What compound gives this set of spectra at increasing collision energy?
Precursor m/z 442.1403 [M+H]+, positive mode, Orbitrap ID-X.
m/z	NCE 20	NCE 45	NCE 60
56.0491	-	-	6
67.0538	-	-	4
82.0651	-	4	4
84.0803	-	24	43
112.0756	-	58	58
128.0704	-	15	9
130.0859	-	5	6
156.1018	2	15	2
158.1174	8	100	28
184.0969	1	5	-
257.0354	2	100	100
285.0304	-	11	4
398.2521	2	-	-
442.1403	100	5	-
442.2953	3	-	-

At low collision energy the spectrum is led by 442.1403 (C20H23F3N3O3S+); at high energy, 257.0354 (C11H8F3N2S+) takes over.
- Can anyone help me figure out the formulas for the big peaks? 285.0304 C12H8F3N2OS+, 257.0354 C11H8F3N2S+, 158.1174 C8H16NO2+, 156.1018 C8H14NO2+, 128.0704 C6H10NO2+, 112.0756 C6H10NO+, 84.0803 C5H10N+
- Chemical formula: C20H22F3N3O3S
- SMILES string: CCOC(=O)C1CCN(C(=O)Cc2csc(Nc3cccc(C(F)(F)F)c3)n2)CC1
